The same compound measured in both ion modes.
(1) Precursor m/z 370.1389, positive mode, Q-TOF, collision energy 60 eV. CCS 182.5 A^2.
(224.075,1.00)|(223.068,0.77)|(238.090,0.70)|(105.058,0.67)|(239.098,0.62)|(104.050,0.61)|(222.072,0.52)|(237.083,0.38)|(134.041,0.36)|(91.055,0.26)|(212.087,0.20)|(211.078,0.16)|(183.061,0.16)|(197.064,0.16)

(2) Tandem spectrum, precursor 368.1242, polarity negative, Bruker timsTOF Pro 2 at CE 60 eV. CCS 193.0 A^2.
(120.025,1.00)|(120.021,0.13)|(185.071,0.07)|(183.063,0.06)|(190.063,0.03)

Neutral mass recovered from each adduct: 369.1316 from 370.1389 as [M+H]+; 369.1315 from 368.1242 as [M-H]-.
Elemental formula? C20H20FN3OS. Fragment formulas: from the [M+H]+ precursor, 239.098 C15H12FN2+, 238.090 C15H11FN2+, 224.075 C14H9FN2+, 223.068 C14H8FN2+, 222.072 C15H9FN+. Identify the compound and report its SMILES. c1ccc(C(=O)N2CCSCC2)c(C)c1NCc1cc(F)ccc1C#N.
